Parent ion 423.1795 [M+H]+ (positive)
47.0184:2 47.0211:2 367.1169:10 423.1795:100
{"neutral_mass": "422.1729", "formula": "C25H26O6", "smiles": "c1(=O)cc(-c2cc(O)c(O)c(CC=C(C)C)c2)oc2c(CC=C(C)C)c(O)cc(O)c12", "name": "Epimedokoreanin B", "instrument": "Orbitrap ID-X", "collision_energy": "20% (normalized)"}
